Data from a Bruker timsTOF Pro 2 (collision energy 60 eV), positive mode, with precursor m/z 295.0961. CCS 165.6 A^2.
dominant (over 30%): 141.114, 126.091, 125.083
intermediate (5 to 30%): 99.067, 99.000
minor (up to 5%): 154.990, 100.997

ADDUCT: [M+H]+
FORMULA: C13H15ClN4O2
NAME: 2-chloro-6-hydroxy-N-[1-methyl-3-(propan-2-yl)-1H-1,2,4-triazol-5-yl]benzamide
SMILES: CC(C)c1nc(NC(=O)c2c(O)cccc2Cl)n(C)n1
